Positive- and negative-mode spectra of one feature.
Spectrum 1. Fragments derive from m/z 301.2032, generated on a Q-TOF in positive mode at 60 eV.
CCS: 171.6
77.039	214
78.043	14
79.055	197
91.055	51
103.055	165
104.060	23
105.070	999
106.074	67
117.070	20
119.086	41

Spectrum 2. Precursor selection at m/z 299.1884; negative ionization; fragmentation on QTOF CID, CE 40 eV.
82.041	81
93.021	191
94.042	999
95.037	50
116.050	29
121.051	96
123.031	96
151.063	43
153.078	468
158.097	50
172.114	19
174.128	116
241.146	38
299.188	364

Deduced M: 300.1959 from 301.2032 as [M+H]+, 300.1957 from 299.1884 as [M-H]-.
formula	C17H24N4O
fragments	from the [M-H]- precursor, 174.128 C12H16N-; 153.078 C6H9N4O-; 121.051 C5H5N4-; 94.042 C4H4N3-; 93.021 C3HN4-
smiles	CC(C)Cc1ccccc1CN1CCOCC1c1nc[nH]n1
name	4-{[2-(2-methylpropyl)phenyl]methyl}-3-(1H-1,2,4-triazol-3-yl)morpholine
